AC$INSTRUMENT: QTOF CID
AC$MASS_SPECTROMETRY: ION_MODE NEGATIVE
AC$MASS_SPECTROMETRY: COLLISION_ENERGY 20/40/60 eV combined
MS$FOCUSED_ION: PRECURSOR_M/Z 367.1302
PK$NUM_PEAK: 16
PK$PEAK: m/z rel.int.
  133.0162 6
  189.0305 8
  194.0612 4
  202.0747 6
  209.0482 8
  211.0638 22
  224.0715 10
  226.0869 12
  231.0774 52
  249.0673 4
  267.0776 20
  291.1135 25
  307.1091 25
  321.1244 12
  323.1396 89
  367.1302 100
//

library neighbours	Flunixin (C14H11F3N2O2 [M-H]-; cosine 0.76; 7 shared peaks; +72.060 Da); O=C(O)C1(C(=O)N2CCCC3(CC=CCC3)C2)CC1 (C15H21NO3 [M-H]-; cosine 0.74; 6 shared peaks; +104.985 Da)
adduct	[M-H]-
candidate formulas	C20H20N2O5 (+0.7 ppm), C16H27F2O3PS (-3.2 ppm), C12H21FN4O8 (+8.5 ppm), C15H23ClF6O (+9.0 ppm); 104 CHNOPSFCl formulas within 10 ppm
formula	C20H20N2O5
fragments	323.1396 C19H19N2O3-, 321.1244 C19H17N2O3-, 307.1091 C18H15N2O3-, 291.1135 C18H15N2O2-, 267.0776 C15H11N2O3-, 231.0774 C12H11N2O3-, 226.0869 C14H12NO2-, 224.0715 C14H10NO2-
neutral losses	CO2 (carbon dioxide) to 323.1396, CH2O2 (formic acid (or H2O + CO)) to 321.1244
groups	carboxylic acid; amide; methoxy; benzene ring; pyrrolidine
smiles	COc1ccc(C(=O)N2CCCC2)cc1NC(=O)c1ccc(C(=O)O)cc1
name	4-{[2-methoxy-5-(pyrrolidine-1-carbonyl)phenyl]carbamoyl}benzoic acid
